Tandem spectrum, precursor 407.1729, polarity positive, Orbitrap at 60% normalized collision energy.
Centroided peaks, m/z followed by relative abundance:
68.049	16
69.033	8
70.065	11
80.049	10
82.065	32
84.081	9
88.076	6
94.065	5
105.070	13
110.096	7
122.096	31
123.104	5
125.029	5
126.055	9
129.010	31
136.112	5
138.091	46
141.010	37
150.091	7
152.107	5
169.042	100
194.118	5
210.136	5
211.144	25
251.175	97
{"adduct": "[M+H]+", "neutral_mass": "406.1659", "formula": "C21H27ClN2O4", "precursor_ion": "C21H28ClN2O4+", "fragments": "251.175 C14H23N2O2+; 211.144 C11H19N2O2+; 169.042 C9H10ClO+; 138.091 C8H12NO+; 129.010 C6H6ClO+; 122.096 C8H12N+; 82.065 C5H8N+; 68.049 C4H6N+", "rdbe": "9", "smiles": "CN1CC2(CC3CCC(C2)N3C(=O)C(C)(C)Oc2ccc(Cl)cc2)OCC1=O"}
